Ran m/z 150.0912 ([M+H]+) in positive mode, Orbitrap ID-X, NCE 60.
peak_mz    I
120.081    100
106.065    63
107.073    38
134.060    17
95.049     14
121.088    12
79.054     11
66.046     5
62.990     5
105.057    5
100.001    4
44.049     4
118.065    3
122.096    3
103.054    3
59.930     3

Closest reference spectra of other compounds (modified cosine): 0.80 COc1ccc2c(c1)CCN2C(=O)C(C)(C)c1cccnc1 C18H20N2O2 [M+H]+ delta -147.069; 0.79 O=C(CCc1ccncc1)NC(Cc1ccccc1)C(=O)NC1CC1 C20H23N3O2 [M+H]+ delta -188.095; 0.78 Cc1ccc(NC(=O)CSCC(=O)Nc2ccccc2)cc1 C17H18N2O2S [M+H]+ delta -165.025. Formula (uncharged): C9H11NO. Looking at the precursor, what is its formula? C9H12NO+. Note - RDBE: 5. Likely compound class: Benzene and substituted derivatives / Benzoyl derivatives. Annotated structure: c1(C=O)ccc(N(C)C)cc1. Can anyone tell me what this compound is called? 4-(DIMETHYLAMINO)BENZALDEHYDE.
